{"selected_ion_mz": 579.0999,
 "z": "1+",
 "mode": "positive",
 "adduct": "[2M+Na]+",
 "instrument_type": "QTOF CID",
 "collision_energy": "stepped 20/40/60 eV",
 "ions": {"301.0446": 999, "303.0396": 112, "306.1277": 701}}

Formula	C13H14N2OS2
Fragments	301.0446 C13H14N2NaOS2+
